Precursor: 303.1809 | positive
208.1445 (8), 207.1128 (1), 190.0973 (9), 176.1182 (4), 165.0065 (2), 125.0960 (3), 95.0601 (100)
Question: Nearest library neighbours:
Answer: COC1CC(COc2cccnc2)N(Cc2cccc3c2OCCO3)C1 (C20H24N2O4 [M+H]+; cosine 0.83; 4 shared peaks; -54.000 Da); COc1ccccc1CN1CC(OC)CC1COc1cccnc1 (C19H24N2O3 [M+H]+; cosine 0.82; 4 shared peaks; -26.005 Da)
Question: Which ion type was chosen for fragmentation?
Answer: [M+H]+
Question: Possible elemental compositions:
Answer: C11H23ClN8 (+0.7 ppm), C16H22N4O2 (-2.2 ppm), C9H19FN10O (+2.9 ppm); 9 CHNOPSFCl formulas within 5 ppm
Question: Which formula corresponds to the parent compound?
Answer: C16H22N4O2
Question: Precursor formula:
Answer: C16H23N4O2+
Question: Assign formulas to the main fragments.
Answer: 208.1445 C11H18N3O+, 190.0973 C10H12N3O+, 176.1182 C10H14N3+, 95.0601 C5H7N2+
Question: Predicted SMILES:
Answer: COC1CC(COc2cccnc2)N(Cc2ccnn2C)C1
Question: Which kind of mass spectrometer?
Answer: Orbitrap ID-X
Question: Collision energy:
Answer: NCE 30
